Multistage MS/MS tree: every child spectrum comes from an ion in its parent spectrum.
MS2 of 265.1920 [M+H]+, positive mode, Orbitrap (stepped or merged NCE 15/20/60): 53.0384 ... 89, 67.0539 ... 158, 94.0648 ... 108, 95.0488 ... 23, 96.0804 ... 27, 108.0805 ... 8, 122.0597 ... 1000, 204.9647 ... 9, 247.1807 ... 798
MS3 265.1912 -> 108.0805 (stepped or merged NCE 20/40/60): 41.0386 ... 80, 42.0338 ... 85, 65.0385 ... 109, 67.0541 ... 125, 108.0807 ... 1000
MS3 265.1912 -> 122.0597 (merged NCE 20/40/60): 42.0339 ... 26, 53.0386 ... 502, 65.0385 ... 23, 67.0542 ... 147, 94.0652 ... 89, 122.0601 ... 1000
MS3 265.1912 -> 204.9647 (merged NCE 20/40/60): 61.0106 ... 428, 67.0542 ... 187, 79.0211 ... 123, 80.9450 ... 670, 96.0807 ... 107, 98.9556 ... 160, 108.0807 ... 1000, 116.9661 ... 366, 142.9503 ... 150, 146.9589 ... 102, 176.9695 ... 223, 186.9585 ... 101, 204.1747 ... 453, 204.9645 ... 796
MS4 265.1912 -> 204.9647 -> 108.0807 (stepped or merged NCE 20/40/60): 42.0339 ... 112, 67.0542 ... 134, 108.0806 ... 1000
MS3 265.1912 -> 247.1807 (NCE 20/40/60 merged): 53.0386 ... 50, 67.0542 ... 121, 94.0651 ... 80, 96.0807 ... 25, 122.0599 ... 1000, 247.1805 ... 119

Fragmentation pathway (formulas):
C15H25N2O2+ -(C8H15NO2)-> C7H10N+
C15H25N2O2+ -(C8H17NO)-> C7H8NO+
C15H25N2O2+ -(H2O)-> C15H23N2O+
- Which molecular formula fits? C15H24N2O2
- Which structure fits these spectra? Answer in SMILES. c1(C)ccc(C(=O)NCC2(O)CCCCCC2)n1C
